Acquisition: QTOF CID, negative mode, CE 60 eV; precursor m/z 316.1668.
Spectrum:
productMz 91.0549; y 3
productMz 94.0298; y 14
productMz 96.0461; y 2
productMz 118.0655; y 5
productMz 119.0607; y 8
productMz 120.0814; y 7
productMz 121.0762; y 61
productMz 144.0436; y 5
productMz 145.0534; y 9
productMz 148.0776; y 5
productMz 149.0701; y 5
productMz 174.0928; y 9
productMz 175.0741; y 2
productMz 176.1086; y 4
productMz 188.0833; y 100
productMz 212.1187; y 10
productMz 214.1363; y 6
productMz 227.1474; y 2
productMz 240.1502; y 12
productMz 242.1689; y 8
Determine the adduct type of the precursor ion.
[M-H]-
Formula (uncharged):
C17H23N3O3
Proposed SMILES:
CCc1nnc(C)cc1C(=O)N1C(C(=O)O)CC2CCCCC21
